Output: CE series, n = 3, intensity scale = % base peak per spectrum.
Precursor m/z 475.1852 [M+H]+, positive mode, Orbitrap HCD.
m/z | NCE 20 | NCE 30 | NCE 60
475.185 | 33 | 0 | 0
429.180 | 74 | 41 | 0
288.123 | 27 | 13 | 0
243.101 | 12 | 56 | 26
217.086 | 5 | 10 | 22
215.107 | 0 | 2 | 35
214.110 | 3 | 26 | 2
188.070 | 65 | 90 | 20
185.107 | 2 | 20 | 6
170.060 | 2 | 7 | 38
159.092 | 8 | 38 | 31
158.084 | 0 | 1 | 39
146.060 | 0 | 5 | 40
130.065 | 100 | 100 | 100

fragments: 429.180 C26H25N2O4+; 288.123 C16H18NO4+; 243.101 C15H15O3+; 217.086 C13H13O3+; 215.107 C14H15O2+; 214.110 C13H14N2O+; 188.070 C11H10NO2+; 185.107 C12H13N2+
formula: C27H26N2O6
smiles: c12ccc(OC(C)C(=O)NC(Cc3c[nH]c4ccccc34)C(=O)O)cc1oc(=O)c1c2CCCC1
